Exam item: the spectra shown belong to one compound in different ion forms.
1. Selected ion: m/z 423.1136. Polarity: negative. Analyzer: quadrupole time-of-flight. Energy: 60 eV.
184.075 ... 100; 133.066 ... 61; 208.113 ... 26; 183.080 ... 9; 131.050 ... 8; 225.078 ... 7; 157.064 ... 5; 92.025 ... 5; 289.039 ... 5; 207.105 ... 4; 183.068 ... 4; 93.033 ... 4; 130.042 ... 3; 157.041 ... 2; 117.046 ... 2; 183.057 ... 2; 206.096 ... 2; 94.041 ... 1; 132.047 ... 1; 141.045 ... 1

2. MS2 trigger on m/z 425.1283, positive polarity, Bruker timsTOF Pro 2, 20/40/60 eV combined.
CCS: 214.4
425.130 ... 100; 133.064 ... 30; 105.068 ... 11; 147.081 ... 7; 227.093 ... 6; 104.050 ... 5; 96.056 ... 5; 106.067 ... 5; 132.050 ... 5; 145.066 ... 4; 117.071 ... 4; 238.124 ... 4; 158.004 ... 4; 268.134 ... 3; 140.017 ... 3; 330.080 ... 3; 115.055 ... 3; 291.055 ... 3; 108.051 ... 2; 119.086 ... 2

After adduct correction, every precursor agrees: 424.1209 from 423.1136 as [M-H]-, 424.1210 from 425.1283 as [M+H]+.
- Neutral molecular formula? C21H20N4O4S
- Fragment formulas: from the [M+H]+ precursor, 147.081 C10H11O+; 133.064 C9H9O+; 105.068 C8H9+; 104.050 C7H6N+; 96.056 C4H6N3+
- Translate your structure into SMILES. O=C(COc1ccc2c(c1)CCC2)Nc1ccc(S(=O)(=O)Nc2ncccn2)cc1
